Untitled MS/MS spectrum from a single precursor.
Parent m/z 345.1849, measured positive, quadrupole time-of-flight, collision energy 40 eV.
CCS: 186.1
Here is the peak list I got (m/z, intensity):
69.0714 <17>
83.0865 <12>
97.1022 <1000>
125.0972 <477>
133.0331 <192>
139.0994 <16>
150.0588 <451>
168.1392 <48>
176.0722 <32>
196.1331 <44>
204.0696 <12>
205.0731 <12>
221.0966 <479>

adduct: [M+H]+
neutral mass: 344.1770
precursor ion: C16H29N2O4S+
formula: C16H28N2O4S
rdbe: 4
groups: amide, sulfone
smiles: CC(NC(=O)CC1CCCCC1)C(=O)NCC1CCS(=O)(=O)C1
